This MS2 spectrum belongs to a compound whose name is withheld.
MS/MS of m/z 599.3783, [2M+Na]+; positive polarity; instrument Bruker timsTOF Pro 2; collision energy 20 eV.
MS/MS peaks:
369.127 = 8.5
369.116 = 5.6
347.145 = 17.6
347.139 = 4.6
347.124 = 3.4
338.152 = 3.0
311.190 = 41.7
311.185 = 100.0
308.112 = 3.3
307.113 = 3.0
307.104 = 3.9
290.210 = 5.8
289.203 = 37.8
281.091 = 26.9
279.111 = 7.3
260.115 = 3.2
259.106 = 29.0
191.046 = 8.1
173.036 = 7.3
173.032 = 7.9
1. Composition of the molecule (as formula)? C16H24N4O
2. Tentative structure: CCC(CC)CN(CC)C(=O)c1ccc2ncn(C)c2n1
